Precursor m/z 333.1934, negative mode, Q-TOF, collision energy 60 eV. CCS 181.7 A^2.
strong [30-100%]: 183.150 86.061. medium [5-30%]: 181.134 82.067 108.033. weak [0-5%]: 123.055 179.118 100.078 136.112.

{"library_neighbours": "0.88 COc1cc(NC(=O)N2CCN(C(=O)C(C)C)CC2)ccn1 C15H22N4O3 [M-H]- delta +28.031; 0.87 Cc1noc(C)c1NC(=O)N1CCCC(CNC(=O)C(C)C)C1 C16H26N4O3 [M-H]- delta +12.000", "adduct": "[M-H]-", "neutral_mass": "334.2005", "formula": "C17H26N4O3", "smiles": "CC(C)C(=O)NCC1CCCN(C(=O)Nc2cccn(C)c2=O)C1"}
